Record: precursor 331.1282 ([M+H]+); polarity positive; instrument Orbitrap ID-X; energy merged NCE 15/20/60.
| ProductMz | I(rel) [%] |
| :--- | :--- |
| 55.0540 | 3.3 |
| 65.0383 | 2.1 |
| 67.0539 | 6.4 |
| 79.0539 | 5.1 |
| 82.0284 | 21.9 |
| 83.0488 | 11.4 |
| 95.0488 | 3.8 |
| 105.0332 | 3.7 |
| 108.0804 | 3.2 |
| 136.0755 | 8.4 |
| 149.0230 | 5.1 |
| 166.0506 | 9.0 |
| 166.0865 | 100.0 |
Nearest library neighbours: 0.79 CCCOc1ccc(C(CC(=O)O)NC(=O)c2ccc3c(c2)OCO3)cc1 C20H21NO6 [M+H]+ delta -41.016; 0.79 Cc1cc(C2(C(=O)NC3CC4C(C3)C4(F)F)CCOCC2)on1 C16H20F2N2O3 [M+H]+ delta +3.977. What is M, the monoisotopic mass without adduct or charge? 330.1216. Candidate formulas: C11H19N6O4P (+1.2 ppm), C17H18N2O5 (-2.0 ppm), C12H18F4N2O4 (+2.0 ppm), C13H14F4N6 (-2.1 ppm), C10H24ClN4O4P (-4.4 ppm); 30 CHNOPSFCl formulas within 5 ppm. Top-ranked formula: C17H18N2O5. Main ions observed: 166.0865 C9H12NO2+, 136.0755 C8H10NO+, 83.0488 C5H7O+, 82.0284 C4H4NO+, 67.0539 C5H7+. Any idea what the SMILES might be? Cc1cc(C2(NC(=O)c3cccc(C(=O)O)c3)CCOCC2)on1.
